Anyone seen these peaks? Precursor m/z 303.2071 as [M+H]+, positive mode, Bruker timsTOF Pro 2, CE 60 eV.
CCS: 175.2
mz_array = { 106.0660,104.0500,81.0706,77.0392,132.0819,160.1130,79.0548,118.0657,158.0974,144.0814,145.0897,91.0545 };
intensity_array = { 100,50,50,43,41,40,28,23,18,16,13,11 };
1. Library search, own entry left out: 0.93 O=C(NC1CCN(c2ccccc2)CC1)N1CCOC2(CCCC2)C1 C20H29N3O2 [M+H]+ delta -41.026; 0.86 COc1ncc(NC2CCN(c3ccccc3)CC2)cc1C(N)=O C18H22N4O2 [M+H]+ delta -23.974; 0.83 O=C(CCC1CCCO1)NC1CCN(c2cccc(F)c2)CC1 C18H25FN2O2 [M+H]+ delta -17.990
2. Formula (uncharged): C18H26N2O2
3. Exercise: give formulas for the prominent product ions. 106.0660 C7H8N+; 104.0500 C7H6N+; 81.0706 C6H9+
4. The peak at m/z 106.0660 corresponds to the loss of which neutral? C11H19NO2
5. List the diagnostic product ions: 77.0392 = phenyl
6. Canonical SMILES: O=C(NC1CCN(c2ccccc2)CC1)C1(O)CCCCC1
